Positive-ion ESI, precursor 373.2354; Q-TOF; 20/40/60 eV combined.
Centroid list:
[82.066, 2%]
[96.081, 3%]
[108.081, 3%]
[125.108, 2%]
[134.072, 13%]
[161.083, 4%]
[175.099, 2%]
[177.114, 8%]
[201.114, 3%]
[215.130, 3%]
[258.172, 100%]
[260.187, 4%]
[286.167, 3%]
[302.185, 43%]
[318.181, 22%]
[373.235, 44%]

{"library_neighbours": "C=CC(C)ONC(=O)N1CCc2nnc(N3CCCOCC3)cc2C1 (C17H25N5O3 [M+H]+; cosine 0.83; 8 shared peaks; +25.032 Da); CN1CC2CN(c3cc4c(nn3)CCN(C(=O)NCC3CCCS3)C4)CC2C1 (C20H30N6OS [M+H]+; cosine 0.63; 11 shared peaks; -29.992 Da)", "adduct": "[M+H]+", "neutral_mass": "372.2274", "formula": "C19H28N6O2", "fragments": "318.181 C15H22N6O2+, 258.172 C14H20N5+, 134.072 C7H8N3+", "smiles": "C=CC(C)ONC(=O)N1CCc2nnc(N3CC4CN(C)CC4C3)cc2C1"}
